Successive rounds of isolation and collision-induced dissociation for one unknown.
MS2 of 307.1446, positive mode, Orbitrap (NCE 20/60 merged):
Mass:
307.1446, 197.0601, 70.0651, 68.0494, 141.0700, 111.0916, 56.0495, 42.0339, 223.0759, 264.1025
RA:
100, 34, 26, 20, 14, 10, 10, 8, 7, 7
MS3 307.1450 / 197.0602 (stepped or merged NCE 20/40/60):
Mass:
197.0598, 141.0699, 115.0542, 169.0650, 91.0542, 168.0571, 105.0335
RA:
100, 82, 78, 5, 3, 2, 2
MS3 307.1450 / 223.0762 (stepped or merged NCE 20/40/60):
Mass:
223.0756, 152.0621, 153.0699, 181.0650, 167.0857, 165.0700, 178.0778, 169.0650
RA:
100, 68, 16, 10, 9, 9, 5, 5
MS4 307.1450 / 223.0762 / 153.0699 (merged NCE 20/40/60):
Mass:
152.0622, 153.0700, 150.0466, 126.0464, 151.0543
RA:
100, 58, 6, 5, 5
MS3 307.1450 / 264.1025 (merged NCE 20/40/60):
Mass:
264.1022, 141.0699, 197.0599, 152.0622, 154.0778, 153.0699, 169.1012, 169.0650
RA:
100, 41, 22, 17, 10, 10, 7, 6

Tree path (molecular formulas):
C19H19N2O2+, minus C6H10N2 gives C13H9O2+
C19H19N2O2+, minus C4H8N2 gives C15H11O2+
C19H19N2O2+, minus C2H5N gives C17H14NO2+
What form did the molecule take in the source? [M+H]+
What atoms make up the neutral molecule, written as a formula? C19H18N2O2
Q: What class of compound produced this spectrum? Piperazines
SMILES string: O=c1cc(N2CCNCC2)oc2c(-c3ccccc3)cccc12
